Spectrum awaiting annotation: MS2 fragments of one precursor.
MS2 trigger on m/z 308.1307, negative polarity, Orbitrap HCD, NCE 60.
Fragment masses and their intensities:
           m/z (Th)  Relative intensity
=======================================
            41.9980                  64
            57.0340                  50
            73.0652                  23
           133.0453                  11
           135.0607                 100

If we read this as [M-H]-, the neutral should be 308.1307 + 1.0073 = 309.1380 Da.
How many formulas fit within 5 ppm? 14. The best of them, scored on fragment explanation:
C16H20FNO4 +1.1 ppm, 60%
C13H25Cl2N3O +1.6 ppm, 55%
C19H19NO3 +4.8 ppm, 55%
Result: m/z 133.0453 explained (C9H6F-, C16H20FNO4); not explained (C19H19NO3).
Top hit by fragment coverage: C16H20FNO4 [+1.1 ppm, RDBE 7]
How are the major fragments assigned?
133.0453 C9H6F-, loss of C7H13NO4
73.0652 C4H9O-, loss of C12H10FNO3
57.0340 C3H5O-, loss of C13H14FNO3
41.9980 CNO-, loss of C15H19FO3; cyanate
Fragment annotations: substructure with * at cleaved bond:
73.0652 *OC(C)(C)C
Best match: CC(C)(C)OC(=O)N1CC(C(=O)O)C(c2cccc(F)c2)C1 [C16H20FNO4]
Predicted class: Organoheterocyclic compounds > Pyrrolidines > Phenylpyrrolidines
